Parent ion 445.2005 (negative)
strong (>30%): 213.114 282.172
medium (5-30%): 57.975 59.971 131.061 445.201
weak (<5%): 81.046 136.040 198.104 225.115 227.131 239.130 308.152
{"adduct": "[M-H]-", "formula": "C24H26N6O3", "groups": "aniline nitrogen; urea; benzene ring; piperazine; pyrimidine", "smiles": "Cc1ccc(Nc2nc(C)cc(N3CCN(C(=O)Nc4ccc5c(c4)OCO5)CC3)n2)cc1", "name": "N-(2H-1,3-BENZODIOXOL-5-YL)-4-{6-METHYL-2-[(4-METHYLPHENYL)AMINO]PYRIMIDIN-4-YL}PIPERAZINE-1-CARBOXAMIDE", "instrument": "Orbitrap ID-X", "collision_energy": "merged NCE 20/30/60"}
